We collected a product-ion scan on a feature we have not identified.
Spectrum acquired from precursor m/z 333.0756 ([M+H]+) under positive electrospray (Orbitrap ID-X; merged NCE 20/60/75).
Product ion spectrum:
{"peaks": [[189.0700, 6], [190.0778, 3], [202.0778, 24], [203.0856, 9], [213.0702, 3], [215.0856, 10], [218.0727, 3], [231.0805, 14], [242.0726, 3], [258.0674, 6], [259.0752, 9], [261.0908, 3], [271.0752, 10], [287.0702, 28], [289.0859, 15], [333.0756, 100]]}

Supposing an [M+H]+ ion, M works out to 333.0756 - 1.0073 = 332.0683 Da.
Even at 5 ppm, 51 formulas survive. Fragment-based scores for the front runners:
C12H13F5O5 0.0 ppm, 100%
C20H12O5 -0.5 ppm, 100%
C11H14FN4O5P -0.8 ppm, 100%
Tied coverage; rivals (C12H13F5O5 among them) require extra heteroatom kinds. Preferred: C20H12O5, -0.5 ppm, RDBE 15.
How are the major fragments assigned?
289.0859 C19H13O3+, loss of carbon dioxide (CO2)
287.0702 C19H11O3+, loss of formic acid (or H2O + CO) (CH2O2)
271.0752 C19H11O2+, loss of CH2O3
261.0908 C18H13O2+, loss of C2O3
259.0752 C18H11O2+, loss of C2H2O3
258.0674 C18H10O2+, loss of C2H3O3
242.0726 C18H10O+, loss of C2H3O4
Answer: fluorescein; C20H12O5; O=C1OC2(c3ccc(O)cc3Oc3cc(O)ccc32)c2ccccc21
